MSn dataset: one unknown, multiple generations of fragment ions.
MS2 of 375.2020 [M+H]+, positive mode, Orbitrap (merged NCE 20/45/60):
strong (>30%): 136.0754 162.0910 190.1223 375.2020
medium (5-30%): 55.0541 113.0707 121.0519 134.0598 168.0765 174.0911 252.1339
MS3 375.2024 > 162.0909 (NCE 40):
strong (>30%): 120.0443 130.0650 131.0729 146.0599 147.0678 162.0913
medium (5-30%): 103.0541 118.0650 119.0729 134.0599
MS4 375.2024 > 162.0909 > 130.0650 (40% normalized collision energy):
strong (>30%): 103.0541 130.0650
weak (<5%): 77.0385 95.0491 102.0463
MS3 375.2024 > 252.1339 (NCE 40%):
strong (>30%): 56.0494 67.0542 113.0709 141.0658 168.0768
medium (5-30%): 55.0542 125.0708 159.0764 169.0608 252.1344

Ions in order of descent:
C19H27N4O4+ -(C9H15N3O3)-> C10H12NO+ -(CH4O)-> C9H8N+
C19H27N4O4+ -(C7H9NO)-> C12H18N3O3+
Formula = C19H26N4O4
Smiles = COc1ccccc1N1CCC(NC(=O)CN2C(=O)NC(C)(C)C2=O)CC1
